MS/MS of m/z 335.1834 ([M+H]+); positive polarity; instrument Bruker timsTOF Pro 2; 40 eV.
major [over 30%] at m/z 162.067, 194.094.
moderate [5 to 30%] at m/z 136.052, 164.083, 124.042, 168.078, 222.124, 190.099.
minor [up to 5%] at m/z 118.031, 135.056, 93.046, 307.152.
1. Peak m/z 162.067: C8H8N3O+
2. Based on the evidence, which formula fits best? C15H22N6O3
3. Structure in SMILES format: c1(C2CC(OC)CN2c2cc(OCC)ncn2)n[nH]c(=O)n1CC
